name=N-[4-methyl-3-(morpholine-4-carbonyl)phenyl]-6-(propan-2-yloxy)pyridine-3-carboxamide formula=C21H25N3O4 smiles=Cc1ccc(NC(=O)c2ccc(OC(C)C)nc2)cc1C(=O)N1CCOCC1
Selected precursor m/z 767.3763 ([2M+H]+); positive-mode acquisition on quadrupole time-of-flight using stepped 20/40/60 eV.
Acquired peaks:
> 255.077 | 100
> 297.125 | 8
> 342.146 | 60
> 384.192 | 95
CCS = 279.9
